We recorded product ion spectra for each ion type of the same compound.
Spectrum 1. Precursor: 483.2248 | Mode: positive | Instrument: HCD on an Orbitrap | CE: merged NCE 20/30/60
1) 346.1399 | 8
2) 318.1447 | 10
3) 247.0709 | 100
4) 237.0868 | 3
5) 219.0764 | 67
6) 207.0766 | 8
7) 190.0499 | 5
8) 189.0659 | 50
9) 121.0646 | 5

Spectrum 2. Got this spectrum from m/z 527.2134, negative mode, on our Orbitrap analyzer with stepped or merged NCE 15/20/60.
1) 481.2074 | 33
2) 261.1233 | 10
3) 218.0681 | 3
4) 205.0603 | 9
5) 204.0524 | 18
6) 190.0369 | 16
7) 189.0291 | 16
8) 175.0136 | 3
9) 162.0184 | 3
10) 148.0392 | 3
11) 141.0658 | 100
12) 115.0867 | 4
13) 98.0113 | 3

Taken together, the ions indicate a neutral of 482.2175 from 483.2248 as [M+H]+; 482.2152 from 527.2134 as [M+HCOO]-.
- Elemental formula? C25H30N4O6
- Assigned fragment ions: from the [M+H]+ precursor, 346.1399 C17H20N3O5+; 318.1447 C16H20N3O4+; 247.0709 C12H11N2O4+; 219.0764 C11H11N2O3+; 189.0659 C10H9N2O2+
- Can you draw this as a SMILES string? COc1cc2ncn(CC(=O)NC(C(=O)NCCc3ccc(O)cc3)C(C)C)c(=O)c2cc1OC
